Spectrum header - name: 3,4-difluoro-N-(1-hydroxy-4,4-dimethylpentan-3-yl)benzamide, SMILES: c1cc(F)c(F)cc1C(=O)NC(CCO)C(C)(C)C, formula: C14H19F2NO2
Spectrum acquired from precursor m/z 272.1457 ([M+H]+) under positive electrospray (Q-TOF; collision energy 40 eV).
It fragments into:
<moz>141.0151 113.0199 158.0418 97.1014 69.0698</moz>
<height>999 196 156 46 45</height>
Collision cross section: 160.4
